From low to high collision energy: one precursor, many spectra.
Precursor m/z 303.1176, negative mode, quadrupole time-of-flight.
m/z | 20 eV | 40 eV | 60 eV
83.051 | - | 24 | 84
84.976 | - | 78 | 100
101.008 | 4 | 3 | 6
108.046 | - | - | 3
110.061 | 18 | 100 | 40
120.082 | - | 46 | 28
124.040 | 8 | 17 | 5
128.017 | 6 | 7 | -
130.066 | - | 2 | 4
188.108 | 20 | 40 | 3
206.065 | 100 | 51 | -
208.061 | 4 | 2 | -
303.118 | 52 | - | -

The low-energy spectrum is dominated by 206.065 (C11H12NOS-), the high-energy spectrum by 84.976 (C3HOS-).
{"adduct": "[M-H]-", "formula": "C16H20N2O2S", "name": "3-cyclopropanecarbonyl-N-(2,4-dimethylphenyl)-1,3-thiazolidine-4-carboxamide", "smiles": "Cc1ccc(NC(=O)C2CSCN2C(=O)C2CC2)c(C)c1"}
